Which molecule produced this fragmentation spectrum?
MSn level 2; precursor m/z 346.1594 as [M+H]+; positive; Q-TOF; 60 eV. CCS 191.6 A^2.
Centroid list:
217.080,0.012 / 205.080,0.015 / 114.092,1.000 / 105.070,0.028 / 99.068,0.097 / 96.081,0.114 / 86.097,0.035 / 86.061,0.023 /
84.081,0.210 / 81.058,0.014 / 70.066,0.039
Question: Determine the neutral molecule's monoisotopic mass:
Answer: 345.1511
Question: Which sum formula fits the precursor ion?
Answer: C18H24N3O2S+
Question: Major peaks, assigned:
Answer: 114.092 C6H12NO+, 99.068 C5H9NO+, 96.081 C6H10N+, 84.081 C5H10N+, 70.066 C4H8N+
Question: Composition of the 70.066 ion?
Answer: C4H8N+
Question: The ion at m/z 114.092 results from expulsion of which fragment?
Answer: C12H12N2OS
Question: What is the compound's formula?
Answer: C18H23N3O2S
Question: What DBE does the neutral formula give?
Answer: 9
Question: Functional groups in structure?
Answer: amide; tertiary amine; benzene ring; morpholine; thiazole
Question: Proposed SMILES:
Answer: Cc1cccc(Cc2cnc(NC(=O)CN3CCOC(C)C3)s2)c1
